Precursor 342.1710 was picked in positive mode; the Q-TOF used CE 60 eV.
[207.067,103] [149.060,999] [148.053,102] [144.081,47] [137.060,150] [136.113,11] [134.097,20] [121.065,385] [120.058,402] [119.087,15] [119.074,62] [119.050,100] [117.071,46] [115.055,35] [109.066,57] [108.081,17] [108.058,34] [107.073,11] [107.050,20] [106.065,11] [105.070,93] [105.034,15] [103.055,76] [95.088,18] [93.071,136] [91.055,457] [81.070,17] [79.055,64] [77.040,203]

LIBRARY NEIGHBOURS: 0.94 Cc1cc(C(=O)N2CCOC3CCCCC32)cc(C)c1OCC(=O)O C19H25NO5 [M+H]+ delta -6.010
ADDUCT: [M+H]+
CANDIDATE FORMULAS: C17H24FNO5 (-0.4 ppm), C20H23NO4 (+3.0 ppm), C18H25F2NOS (+3.6 ppm), C20H24ClN3 (-6.3 ppm), C13H28FN3O2S2 (+8.9 ppm); 40 CHNOPSFCl formulas within 10 ppm
FORMULA: C20H23NO4
FRAGMENTS: 149.060 C9H9O2+, 121.065 C8H9O+, 120.058 C8H8O+, 91.055 C7H7+, 77.040 C6H5+
DIAGNOSTIC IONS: 91.055 = benzyl/tropylium; 77.040 = phenyl
GROUPS: carboxylic acid, amide, benzene ring
SMILES: O(CC(=O)O)c1c(C)cc(C(=O)Nc2c(C)cccc2CC)cc1C
